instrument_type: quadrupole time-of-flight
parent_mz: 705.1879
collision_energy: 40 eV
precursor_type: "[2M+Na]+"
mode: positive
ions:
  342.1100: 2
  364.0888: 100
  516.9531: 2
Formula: C15H14F3N3O3
Rdbe: 9
